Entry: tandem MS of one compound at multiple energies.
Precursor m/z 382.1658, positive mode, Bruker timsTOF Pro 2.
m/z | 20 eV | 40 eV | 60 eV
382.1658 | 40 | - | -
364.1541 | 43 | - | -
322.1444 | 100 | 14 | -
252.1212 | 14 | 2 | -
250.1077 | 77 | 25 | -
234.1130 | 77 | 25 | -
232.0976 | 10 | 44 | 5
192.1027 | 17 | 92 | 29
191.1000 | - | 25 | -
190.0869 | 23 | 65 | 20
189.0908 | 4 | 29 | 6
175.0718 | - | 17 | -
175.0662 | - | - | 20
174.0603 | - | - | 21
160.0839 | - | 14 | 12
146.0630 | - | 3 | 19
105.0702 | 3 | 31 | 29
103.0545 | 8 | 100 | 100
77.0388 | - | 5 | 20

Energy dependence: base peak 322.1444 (C20H20NO3+) at low CE -> 103.0545 (C8H7+) at high CE.
Selected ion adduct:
[M+H]+
Note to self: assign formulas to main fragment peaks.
364.1541 C22H22NO4+; 322.1444 C20H20NO3+; 252.1212 C13H18NO4+; 250.1077 C13H16NO4+; 234.1130 C13H16NO3+; 232.0976 C13H14NO3+; 192.1027 C11H14NO2+; 190.0869 C11H12NO2+
What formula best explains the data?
C22H23NO5
Structure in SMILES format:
COc1cc2c(cc1OC)C(CC(=O)O)N(C(=O)C1Cc3ccccc31)CC2
Record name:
2-(2-{bicyclo[4.2.0]octa-1,3,5-triene-7-carbonyl}-6,7-dimethoxy-1,2,3,4-tetrahydroisoquinolin-1-yl)acetic acid
